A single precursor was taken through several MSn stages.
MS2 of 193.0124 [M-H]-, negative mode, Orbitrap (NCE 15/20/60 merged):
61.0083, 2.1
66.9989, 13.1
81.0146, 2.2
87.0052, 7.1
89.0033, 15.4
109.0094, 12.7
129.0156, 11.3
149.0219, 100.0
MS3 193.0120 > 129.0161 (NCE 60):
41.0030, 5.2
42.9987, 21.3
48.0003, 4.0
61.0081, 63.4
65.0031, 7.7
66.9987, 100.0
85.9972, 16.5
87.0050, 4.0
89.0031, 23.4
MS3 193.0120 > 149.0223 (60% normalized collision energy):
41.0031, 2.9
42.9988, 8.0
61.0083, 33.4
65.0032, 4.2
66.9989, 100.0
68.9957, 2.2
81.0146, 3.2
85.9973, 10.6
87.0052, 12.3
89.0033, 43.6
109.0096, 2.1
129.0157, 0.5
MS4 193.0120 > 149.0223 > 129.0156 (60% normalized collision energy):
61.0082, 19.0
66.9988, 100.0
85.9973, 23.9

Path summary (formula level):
C7H4F3O3- -(CHFO2)-> C6H3F2O-
C7H4F3O3- -(CO2)-> C6H4F3O- -(FH)-> C6H3F2O-
FORMULA: C7H5F3O3
SMILES: Cc1cc(C(=O)O)c(C(F)(F)F)o1
